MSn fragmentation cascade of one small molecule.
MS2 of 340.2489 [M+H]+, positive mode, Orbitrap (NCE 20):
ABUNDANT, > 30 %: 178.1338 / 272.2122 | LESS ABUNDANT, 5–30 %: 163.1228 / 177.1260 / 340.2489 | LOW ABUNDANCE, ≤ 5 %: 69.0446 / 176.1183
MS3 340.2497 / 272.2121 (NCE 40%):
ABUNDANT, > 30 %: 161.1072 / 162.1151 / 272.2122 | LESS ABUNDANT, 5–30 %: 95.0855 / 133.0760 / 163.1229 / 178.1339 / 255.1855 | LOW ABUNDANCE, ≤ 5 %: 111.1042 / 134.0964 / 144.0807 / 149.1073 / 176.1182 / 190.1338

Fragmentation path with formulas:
C20H30N5+, minus C3H4N2 gives C17H26N3+
Question: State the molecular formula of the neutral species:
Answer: C20H29N5
Question: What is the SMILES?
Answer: c1cnc(C(NCc2ccnc(N3CCCC3)c2)C2CCCCC2)[nH]1
